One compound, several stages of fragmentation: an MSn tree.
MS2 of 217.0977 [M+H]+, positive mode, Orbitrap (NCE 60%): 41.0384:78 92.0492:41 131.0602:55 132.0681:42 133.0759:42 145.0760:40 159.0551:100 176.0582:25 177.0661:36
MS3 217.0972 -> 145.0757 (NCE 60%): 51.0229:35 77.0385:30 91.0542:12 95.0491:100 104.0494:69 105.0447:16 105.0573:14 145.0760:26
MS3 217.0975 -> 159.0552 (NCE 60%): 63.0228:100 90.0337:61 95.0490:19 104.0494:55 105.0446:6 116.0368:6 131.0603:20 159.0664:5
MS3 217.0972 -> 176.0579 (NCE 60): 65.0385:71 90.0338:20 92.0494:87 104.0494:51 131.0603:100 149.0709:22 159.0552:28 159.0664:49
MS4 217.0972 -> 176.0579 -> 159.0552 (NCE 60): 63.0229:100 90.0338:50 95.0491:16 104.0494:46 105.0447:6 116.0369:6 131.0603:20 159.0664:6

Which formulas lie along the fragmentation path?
C12H13N2O2+ -(C3H4O2)-> C9H9N2+
C12H13N2O2+ -(C3H6O)-> C9H7N2O+
C12H13N2O2+ -(C3H5)-> C9H8N2O2+ -(HO)-> C9H7N2O+
Question: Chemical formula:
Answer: C12H12N2O2
Question: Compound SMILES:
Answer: Cc1nc2cc(C(=O)O)ccc2n1C1CC1
